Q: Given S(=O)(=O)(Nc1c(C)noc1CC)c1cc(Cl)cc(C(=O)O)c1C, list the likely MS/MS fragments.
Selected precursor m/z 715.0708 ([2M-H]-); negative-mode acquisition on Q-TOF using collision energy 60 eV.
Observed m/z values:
peaks = [(84.0454, 20), (125.0719, 30), (133.0299, 5), (169.0061, 23), (188.9786, 17), (189.0342, 100), (232.9681, 27), (357.0318, 3)]
Collision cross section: 247.3
